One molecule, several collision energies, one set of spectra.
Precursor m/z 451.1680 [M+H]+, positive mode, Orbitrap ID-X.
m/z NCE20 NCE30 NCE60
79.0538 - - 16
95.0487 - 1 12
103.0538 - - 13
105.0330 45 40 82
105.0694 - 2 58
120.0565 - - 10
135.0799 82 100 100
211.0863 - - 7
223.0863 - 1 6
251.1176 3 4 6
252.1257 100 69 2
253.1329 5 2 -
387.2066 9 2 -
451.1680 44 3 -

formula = C25H26N2O4S
smiles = COc1ccc(CCS(=O)(=O)Nc2ccc3c(c2)N(C(=O)c2ccccc2)CCC3)cc1
